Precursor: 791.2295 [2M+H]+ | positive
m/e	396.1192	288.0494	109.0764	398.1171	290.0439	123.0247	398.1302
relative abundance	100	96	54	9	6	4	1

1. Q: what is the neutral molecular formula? C21H18FN3O2S
2. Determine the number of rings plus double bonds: 14
3. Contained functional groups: amide, benzene ring, pyridine, thiophene, aryl fluoride
4. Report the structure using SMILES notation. O=C(Nc1sc2c(c1C(=O)NCc1cccnc1)CCC2)c1ccccc1F
5. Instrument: Bruker timsTOF Pro 2
6. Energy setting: stepped 20/40/60 eV
7. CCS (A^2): 258.7
